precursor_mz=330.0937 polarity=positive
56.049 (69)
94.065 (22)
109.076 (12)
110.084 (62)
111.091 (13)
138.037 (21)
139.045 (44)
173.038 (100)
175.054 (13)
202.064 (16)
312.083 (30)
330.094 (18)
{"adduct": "[M+H]+", "formula": "C13H19N3O3S2", "fragments": "173.038 C6H9N2O2S+, 110.084 C6H10N2+, 56.049 C3H6N+", "groups": "alcohol, sulfonamide, thiophene, pyrazole", "smiles": "Cc1nn(C)c(C)c1S(=O)(=O)NCC(C)(O)c1cccs1", "instrument": "Orbitrap ID-X, MSn scans merged into one pseudo-MS2", "collision_energy": "merged NCE 20/30/40/60"}
